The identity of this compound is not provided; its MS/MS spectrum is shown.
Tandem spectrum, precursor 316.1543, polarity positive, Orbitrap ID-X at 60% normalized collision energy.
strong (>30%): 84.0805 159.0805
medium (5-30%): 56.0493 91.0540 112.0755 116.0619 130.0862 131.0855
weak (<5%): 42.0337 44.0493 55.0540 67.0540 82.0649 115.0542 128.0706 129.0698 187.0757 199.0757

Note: [M+H]+ assumed; M = 316.1543 - 1.0073 = 315.1470 Da.
We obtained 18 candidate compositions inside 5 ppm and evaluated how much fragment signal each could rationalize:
C18H21NO4 -0.1 ppm, 100%
C11H21N7O2S -2.3 ppm, 100%
C12H22N5O3P +3.2 ppm, 100%
C11H18FN7O3 +4.8 ppm, 99%
Candidate C18H21NO4 preferred (-0.1 ppm, RDBE 9); candidates such as C11H21N7O2S achieve the same coverage only with more heteroatom kinds.
Fragment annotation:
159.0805 C11H11O+, loss of C7H11NO3
131.0855 C10H11+, loss of C8H11NO4
130.0862 C6H12NO2+, loss of C12H10O2
129.0698 C10H9+, loss of C8H13NO4
116.0619 C9H8+, loss of C9H14NO4
112.0755 C6H10NO+, loss of C12H12O3
84.0805 C5H10N+, loss of C13H12O4; tetrahydropyridinium (piperidine type)
56.0493 C3H6N+, loss of C15H16O4
55.0540 C4H7+, loss of C14H15NO4
Parts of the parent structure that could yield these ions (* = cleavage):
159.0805 *Cc1coc2c(C)c(C)ccc12
130.0862 *N1CCCC(C(=O)O)C1
84.0805 *C1CCCN(*)C1
Pretty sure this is Cc1ccc2c(CC(=O)N3CCCC(C(=O)O)C3)coc2c1C - formula checks out as C18H21NO4.
